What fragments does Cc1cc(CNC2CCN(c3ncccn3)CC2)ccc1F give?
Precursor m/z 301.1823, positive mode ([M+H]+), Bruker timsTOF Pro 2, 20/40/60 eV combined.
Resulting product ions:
123.061 100
162.103 71
108.057 39
134.072 21
301.183 18
103.055 9
77.039 7
122.072 6
79.030 5
97.045 3
Collision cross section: 173.0
